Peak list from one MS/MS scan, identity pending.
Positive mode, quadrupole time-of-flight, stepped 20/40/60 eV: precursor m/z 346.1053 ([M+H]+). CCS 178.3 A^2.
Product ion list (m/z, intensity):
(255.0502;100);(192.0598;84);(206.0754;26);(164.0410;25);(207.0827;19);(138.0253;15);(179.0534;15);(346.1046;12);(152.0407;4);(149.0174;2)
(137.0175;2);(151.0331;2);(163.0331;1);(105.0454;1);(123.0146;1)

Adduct [M+H]+ -> M = 346.1053 - 1.0073 = 345.0980 Da
Mass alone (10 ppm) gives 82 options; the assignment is C17H19N3OS2, error +3.1 ppm, RDBE 10.
Product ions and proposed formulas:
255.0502 C10H13N3OS2+, loss of C7H7
206.0754 C10H12N3S+, loss of C7H8OS
192.0598 C9H10N3S+, loss of C8H10OS
164.0410 C8H8N2S+, loss of C9H12NOS
So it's Cc1nc(NCCS(=O)Cc2ccccc2)c2c(C)csc2n1, which fits C17H19N3OS2.
